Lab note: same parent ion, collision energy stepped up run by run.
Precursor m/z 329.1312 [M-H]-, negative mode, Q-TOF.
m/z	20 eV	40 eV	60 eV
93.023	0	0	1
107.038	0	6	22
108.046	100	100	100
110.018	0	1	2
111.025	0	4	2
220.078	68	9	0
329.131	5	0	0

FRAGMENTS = 220.078 C12H11FNO2-; 108.046 C6H6NO-
FORMULA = C18H19FN2O3
SMILES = Cc1cnccc1OC1CCN(C(=O)c2cccc(F)c2O)CC1
